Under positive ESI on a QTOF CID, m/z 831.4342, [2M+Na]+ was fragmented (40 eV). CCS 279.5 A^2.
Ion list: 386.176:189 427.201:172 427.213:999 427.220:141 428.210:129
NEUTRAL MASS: 404.2212
FORMULA: C24H28N4O2
